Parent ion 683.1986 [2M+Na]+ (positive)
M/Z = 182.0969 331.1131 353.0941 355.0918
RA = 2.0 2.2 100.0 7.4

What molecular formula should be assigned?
C17H18N2O3S
Equivalents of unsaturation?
10
Identified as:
N-(9H-fluoren-2-yl)-2-methanesulfonamidopropanamide
Structure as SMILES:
CC(NS(C)(=O)=O)C(=O)Nc1ccc2c(c1)Cc1ccccc1-2
Instrument:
Bruker timsTOF Pro 2
CE:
stepped 20/40/60 eV
CCS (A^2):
248.6
